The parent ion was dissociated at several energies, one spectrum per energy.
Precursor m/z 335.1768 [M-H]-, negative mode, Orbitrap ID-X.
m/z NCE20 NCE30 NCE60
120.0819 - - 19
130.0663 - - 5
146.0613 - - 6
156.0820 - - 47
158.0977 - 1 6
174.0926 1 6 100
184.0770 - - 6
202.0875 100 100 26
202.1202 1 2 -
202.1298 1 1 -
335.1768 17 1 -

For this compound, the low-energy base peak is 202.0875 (C12H12NO2-) and the high-energy base peak is 174.0926 (C11H12NO-).
formula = C21H24N2O2
smiles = c1(C)ccc(N2CC(C(=O)Nc3ccc(C)cc3C)CC2=O)c(C)c1
